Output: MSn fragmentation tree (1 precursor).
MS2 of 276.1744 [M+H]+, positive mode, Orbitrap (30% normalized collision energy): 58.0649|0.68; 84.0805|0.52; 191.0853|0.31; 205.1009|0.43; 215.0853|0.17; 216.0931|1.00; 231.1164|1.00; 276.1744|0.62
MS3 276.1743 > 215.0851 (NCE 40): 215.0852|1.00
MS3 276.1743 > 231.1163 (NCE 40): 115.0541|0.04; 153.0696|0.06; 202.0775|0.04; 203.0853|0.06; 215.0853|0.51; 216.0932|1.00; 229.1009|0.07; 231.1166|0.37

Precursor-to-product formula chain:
C20H22N+ -(C3H11N)-> C17H11+
C20H22N+ -(C2H7N)-> C18H15+
Formula: C20H21N
Name: cyclobenzaprine
Smiles: CN(C)CCC=C1c2ccccc2C=Cc2ccccc21
